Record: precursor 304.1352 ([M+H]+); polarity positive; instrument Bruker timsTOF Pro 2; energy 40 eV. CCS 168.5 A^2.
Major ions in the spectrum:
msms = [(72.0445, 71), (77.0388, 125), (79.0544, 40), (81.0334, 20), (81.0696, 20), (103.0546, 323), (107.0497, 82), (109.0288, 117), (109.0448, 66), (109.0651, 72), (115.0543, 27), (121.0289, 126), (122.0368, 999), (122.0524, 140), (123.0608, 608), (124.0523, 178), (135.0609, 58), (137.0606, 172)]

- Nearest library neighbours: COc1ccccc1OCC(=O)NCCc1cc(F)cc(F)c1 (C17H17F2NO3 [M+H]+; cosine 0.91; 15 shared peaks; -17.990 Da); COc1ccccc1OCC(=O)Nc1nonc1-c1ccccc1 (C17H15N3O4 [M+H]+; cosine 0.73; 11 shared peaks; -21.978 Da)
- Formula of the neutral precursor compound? C17H18FNO3
- Product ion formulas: 124.0523 C7H8O2+, 123.0608 C8H8F+, 122.0524 C8H7F+, 122.0368 C7H6O2+, 121.0289 C7H5O2+, 109.0288 C6H5O2+, 103.0546 C8H7+, 77.0388 C6H5+
- Any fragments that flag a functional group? 109.0448 = fluorobenzyl, 77.0388 = phenyl
- Translate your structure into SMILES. COc1ccccc1OCC(=O)NCCc1ccc(F)cc1
